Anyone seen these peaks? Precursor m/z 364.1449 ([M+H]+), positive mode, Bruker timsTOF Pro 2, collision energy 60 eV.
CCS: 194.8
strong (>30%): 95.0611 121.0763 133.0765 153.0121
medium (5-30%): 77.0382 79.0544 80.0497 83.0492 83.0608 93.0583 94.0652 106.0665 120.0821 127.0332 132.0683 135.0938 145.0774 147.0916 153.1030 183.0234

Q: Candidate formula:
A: C16H21N5O3S
Q: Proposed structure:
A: Cn1cc(C2CN(C(=O)Nc3nc4c(s3)COCC4)CC2CO)cn1
